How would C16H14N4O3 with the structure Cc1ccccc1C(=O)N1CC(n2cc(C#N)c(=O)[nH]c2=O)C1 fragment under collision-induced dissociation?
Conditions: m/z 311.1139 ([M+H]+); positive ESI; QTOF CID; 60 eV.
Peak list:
strong: m/z 91.055
medium: m/z 65.039	119.050
